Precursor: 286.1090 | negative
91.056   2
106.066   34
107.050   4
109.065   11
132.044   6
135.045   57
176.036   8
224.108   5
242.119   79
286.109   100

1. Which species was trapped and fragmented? [M-H]-
2. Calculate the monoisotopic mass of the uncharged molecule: 287.1158
3. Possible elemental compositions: C16H17NO4 (+1.8 ppm), C8H22ClN5O2S (-7.0 ppm), C9H22FN3O2S2 (+8.8 ppm); 30 CHNOPSFCl formulas within 10 ppm
4. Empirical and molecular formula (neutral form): C16H17NO4
5. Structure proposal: CCc1cc(C)c(C(=O)Nc2cc(C(=O)O)ccc2C)o1
6. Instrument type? Bruker timsTOF Pro 2
7. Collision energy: 20/40/60 eV combined
8. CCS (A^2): 176.1
